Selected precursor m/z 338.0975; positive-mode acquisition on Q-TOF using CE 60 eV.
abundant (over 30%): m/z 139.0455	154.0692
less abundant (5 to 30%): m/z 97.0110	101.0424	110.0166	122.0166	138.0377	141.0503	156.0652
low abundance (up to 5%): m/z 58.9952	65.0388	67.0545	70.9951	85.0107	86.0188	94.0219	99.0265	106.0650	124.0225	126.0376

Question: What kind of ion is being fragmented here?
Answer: [M+H]+
Question: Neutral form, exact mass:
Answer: 337.0896
Question: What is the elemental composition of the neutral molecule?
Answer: C15H16FN3O3S
Question: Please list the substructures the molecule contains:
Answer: amide; nitro; benzene ring; thiazole; aryl fluoride
Question: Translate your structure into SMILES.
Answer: CCc1nc(CCNC(=O)c2ccc([N+](=O)[O-])cc2F)sc1C
